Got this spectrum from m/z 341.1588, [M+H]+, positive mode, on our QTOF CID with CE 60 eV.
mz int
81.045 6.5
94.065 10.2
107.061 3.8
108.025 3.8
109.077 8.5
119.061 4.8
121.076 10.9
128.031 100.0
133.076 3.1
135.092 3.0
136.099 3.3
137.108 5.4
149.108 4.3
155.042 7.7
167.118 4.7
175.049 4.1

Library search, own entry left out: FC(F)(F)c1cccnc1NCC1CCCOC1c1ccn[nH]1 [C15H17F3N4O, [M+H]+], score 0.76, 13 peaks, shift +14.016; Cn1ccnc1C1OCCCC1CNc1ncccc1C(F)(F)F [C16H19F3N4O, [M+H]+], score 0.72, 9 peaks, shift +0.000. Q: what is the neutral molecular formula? C16H19F3N4O. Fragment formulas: 128.031 C6H4F2N+, 121.076 C7H9N2+, 109.077 C6H9N2+, 94.065 C6H8N+, 81.045 C4H5N2+. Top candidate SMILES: CCn1cc(C2OCCC2CNc2ncccc2C(F)(F)F)cn1.
